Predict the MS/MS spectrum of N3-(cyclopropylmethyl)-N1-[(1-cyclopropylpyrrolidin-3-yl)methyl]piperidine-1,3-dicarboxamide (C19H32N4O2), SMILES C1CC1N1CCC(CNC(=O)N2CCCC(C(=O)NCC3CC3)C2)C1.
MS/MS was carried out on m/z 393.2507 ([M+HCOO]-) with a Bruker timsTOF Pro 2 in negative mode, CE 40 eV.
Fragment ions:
112.079	76 [C6H10NO-],
164.109	25 [C10H14NO-],
181.134	999 [C10H17N2O-],
198.035	28,
325.173	21,
325.183	58,
326.188	45
Collision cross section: 201.2
